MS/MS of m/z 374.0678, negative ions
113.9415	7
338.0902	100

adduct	[M+Cl]-
formula	C12H21NO8S
precursor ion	C12H21ClNO8S-
fragments	338.0902 C12H20NO8S-
class	Organoheterocyclic compounds > Dioxolopyrans
smiles	C12OC(C)(C)OC1(COS(N)(=O)=O)OCC1OC(C)(C)OC12
name	topiramate
instrument	Orbitrap ID-X
collision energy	20% (normalized)
